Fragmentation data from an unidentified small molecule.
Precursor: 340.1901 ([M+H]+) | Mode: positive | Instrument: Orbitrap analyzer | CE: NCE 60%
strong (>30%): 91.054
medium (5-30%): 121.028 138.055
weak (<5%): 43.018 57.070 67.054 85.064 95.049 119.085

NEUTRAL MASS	339.1834
PRECURSOR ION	C21H26NO3+
FRAGMENTS	138.055 C7H8NO2+; 121.028 C7H5O2+; 95.049 C6H7O+; 91.054 C7H7+; 43.018 C2H3O+
DIAGNOSTIC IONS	91.054 = benzyl/tropylium, 57.070 = butyl cation
FORMULA	C21H25NO3
RDBE	10
GROUPS	amide, benzene ring
SMILES	c1(C(CC)NC(=O)c2ccc(OCC3CCCO3)cc2)ccccc1
